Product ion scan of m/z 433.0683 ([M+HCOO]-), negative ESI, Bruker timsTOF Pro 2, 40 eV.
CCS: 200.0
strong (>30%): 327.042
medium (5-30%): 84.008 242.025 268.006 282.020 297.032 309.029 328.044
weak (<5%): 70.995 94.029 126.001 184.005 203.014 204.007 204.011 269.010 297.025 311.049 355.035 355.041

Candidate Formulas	C16H15F3N2O4S (-0.9 ppm), C13H10FN10O2P (-2.3 ppm), C22H13FN2O2S (+4.9 ppm); 212 CHNOPSFCl formulas within 10 ppm
Formula	C16H15F3N2O4S
Groups	ester; amide; alcohol; methoxy; benzene ring; thiazole; trifluoromethyl
Smiles	n1c(CC(=O)NCC(O)C(=O)OC)csc1-c1cccc(C(F)(F)F)c1
